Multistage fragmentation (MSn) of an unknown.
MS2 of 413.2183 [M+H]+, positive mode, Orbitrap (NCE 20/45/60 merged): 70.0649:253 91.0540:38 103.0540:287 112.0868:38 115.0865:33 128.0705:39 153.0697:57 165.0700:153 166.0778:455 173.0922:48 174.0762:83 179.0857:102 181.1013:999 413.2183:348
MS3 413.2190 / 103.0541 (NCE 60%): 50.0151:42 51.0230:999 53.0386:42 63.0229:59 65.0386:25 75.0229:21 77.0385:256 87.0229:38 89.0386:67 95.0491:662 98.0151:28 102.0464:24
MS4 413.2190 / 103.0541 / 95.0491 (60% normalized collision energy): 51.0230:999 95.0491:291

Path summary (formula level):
C22H29N4O4+, minus C14H22N4O4 gives C8H7+
- Which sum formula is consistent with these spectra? C22H28N4O4
- 2D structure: NC(N)=NCCCC(NC(=O)COCC(c1ccccc1)c1ccccc1)C(=O)O
